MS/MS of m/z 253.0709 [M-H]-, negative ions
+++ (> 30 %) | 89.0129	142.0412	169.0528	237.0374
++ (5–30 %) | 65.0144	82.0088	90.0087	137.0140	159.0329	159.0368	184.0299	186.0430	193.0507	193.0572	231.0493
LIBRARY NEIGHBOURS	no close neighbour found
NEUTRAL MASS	254.0779
FORMULA	C11H9F3N4
SMILES	CNc1cc(C(F)(F)F)nc(-c2ccncc2)n1
NAME	N-methyl-2-(pyridin-4-yl)-6-(trifluoromethyl)pyrimidin-4-amine
INSTRUMENT	Bruker timsTOF Pro 2
COLLISION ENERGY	60 eV
CCS	176.8
